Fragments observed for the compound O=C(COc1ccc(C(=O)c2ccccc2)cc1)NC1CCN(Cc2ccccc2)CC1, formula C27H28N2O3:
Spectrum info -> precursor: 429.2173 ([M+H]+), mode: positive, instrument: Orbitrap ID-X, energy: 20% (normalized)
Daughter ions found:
+ (≤ 5 %): m/z 82.0647 [C5H8N+] 84.0803 [C5H10N+] 105.0330 [C7H5O+]
++ (5–30 %): m/z 91.0538 [C7H7+] 174.1276 [C12H16N+]
+++ (> 30 %): m/z 429.2178 [C27H29N2O3+]
